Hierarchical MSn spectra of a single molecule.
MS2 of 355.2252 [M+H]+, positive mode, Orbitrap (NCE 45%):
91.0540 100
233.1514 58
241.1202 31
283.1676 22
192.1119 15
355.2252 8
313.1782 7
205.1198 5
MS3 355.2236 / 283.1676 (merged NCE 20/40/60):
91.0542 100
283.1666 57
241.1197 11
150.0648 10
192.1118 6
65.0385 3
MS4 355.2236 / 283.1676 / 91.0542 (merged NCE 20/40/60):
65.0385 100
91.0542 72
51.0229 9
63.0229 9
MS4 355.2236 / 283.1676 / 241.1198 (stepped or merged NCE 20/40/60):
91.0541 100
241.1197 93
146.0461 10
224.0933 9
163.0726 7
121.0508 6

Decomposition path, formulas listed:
C19H27N6O+, minus C4H8O gives C15H19N6+, minus C8H12N6 gives C7H7+
C19H27N6O+, minus C4H8O gives C15H19N6+, minus C3H6 gives C12H13N6+
Formula	C19H26N6O
Class	Imidazopyrimidines / Purines and purine derivatives
Np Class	Alkaloids / Pseudoalkaloids
Smiles	CCC(CO)Nc1nc(NCc2ccccc2)c2ncn(C(C)C)c2n1
Name	roscovitine
Reported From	Ophioparma ventosa
